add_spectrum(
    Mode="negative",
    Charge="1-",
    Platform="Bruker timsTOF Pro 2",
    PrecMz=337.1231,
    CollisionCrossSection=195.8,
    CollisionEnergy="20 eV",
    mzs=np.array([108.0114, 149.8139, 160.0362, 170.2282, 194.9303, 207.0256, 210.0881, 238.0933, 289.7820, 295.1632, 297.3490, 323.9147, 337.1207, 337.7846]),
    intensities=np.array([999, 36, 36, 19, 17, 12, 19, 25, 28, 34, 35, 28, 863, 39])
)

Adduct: [M-H]-
Neutral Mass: 338.1300
Formula: C16H22N2O4S
Fragments: 108.0114 C2H6NO2S-
Smiles: CNS(=O)(=O)CC(=O)NC1c2ccccc2CC12CCOCC2
